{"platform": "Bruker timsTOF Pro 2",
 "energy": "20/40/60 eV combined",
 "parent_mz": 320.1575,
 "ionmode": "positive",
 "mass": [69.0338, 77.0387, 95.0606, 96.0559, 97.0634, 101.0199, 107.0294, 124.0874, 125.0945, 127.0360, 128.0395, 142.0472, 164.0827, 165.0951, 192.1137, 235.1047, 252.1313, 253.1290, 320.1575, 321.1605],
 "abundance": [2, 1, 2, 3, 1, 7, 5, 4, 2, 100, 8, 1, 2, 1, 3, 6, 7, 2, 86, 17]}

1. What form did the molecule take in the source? [M+H]+
2. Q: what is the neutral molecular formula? C17H19F2N3O
3. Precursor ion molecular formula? C17H20F2N3O+
4. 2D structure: Fc1cccc(CN2CCCC(c3noc(C4CC4)n3)C2)c1F
5. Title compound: 3-(5-cyclopropyl-1,2,4-oxadiazol-3-yl)-1-[(2,3-difluorophenyl)methyl]piperidine
